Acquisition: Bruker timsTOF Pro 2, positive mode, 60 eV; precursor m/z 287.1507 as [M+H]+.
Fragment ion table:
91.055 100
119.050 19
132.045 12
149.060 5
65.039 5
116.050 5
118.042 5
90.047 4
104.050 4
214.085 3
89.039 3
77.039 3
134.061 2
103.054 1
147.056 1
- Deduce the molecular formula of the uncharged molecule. C15H18N4O2
- Output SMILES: COCc1ccccc1C(=O)Nc1nnc2n1CCCC2
